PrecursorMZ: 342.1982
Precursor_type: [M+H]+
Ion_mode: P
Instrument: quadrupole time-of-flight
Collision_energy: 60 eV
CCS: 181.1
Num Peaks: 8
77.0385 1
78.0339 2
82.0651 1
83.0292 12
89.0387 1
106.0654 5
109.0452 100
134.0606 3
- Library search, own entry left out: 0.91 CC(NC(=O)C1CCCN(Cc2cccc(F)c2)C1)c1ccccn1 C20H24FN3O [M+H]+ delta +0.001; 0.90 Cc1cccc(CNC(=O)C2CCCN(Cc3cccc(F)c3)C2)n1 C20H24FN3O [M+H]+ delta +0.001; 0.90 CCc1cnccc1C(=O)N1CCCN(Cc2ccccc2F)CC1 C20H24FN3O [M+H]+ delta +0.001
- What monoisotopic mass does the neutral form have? 341.1903
- Possible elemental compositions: C20H24FN3O (+1.7 ppm), C20H27N3S (-4.8 ppm), C14H26F3N3O3 (-5.0 ppm), C15H33ClNO3P (+6.6 ppm), C17H28FN3OS (-8.2 ppm); 30 CHNOPSFCl formulas within 10 ppm
- Molecular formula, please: C20H24FN3O
- What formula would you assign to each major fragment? 134.0606 C8H8NO+; 109.0452 C7H6F+; 106.0654 C7H8N+
- Key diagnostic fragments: 109.0452 = fluorobenzyl
- Predicted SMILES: CCc1cnccc1C(=O)NC1CCN(Cc2ccccc2F)CC1
- Known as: 3-ethyl-N-{1-[(2-fluorophenyl)methyl]piperidin-4-yl}pyridine-4-carboxamide
